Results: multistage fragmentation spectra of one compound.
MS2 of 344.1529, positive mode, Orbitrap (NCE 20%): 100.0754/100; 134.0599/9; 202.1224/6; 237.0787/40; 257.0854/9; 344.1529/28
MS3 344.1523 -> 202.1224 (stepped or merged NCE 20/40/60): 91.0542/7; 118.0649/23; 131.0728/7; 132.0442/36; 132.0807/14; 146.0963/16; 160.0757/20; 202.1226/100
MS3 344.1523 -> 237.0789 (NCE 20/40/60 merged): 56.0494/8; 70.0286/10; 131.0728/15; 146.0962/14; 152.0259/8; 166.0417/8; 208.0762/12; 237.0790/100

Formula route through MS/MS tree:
C17H22N5OS+ -(C7H9N)-> C10H13N4OS+
{"adduct": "[M+H]+", "formula": "C17H21N5OS", "smiles": "CCC(c1ccccc1)c1nn2c(CN3CCOCC3)nnc2s1"}
